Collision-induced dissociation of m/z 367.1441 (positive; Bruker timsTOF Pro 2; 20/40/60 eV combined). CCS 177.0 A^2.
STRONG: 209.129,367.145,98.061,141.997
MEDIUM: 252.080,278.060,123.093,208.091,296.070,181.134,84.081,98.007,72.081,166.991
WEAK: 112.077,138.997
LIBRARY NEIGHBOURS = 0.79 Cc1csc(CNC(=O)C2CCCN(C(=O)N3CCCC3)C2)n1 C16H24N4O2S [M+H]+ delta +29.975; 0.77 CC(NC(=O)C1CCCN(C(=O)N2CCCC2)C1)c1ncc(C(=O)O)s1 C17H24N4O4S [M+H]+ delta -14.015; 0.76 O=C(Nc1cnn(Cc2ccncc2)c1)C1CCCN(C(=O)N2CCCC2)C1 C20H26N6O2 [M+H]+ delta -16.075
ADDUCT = [M+H]+
NEUTRAL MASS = 366.1362
CANDIDATE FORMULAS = C16H22N4O4S (+1.8 ppm), C19H19ClN6 (+2.3 ppm), C14H24F2N4OS2 (+2.4 ppm), C18H26ClF3S (-7.5 ppm), C14H21F3N4O2S (+8.4 ppm); 93 CHNOPSFCl formulas within 10 ppm
FORMULA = C16H22N4O4S
SMILES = N1(C(=O)N2CCCC2)CCCC(C(=O)NCc2nc(C(=O)O)cs2)C1
